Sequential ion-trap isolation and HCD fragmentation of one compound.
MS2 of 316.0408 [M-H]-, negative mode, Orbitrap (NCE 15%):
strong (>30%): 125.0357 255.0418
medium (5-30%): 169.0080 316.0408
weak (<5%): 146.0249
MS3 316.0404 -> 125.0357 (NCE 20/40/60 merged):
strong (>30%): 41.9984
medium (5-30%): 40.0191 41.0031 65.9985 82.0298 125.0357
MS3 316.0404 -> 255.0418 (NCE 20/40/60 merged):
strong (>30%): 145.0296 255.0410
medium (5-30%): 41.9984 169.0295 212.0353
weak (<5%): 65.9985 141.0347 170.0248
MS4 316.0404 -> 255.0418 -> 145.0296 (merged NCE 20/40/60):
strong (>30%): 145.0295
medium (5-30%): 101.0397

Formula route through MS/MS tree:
C14H10N3O4S- -(C9H5NO2S)-> C5H5N2O2-
C14H10N3O4S- -(CH3NS)-> C13H7N2O4- -(C4H2N2O2)-> C9H5O2-
Formula: C14H11N3O4S
Smiles: O=C1c2ccccc2C(=O)N1CSCc1cc(=O)[nH]c(=O)[nH]1
Name: 2-({[(2,6-dioxo-1,2,3,6-tetrahydro-4-pyrimidinyl)methyl]sulfanyl}methyl)-1H-isoindole-1,3(2H)-dione
